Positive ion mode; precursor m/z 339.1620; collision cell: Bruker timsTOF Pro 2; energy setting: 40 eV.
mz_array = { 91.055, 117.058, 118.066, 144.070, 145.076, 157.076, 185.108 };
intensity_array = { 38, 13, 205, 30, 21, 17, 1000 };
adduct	[M+H]+
neutral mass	338.1543
candidate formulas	C19H19FN4O (+1.3 ppm), C9H23ClN10S (+9.1 ppm), C17H29Cl2FO (-9.5 ppm); 49 CHNOPSFCl formulas within 10 ppm
formula	C19H19FN4O
rdbe	12
groups	urea, benzene ring, imidazole, aryl fluoride
smiles	C(=O)(Nc1ccc(F)cc1)NC(CC)c1nc(-c2ccccc2)c[nH]1
